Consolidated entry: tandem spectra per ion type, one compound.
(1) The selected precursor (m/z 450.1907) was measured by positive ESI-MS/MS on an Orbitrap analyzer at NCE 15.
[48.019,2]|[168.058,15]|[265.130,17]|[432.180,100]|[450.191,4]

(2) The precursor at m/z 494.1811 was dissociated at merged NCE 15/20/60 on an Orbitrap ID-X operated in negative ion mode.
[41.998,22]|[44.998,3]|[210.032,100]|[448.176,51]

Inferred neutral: 449.1834 from 450.1907 as [M+H]+, 449.1829 from 494.1811 as [M+HCOO]-
Assigned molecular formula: C21H28ClN5O4. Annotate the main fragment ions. from the [M+HCOO]- precursor, 448.176 C21H27ClN5O4-; 210.032 C10H9ClNO2-; 41.998 CNO-. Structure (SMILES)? CC1CN(C(=O)Cn2cc(NC(=O)NCC(C)(O)c3cccc(Cl)c3)cn2)CC(C)O1.
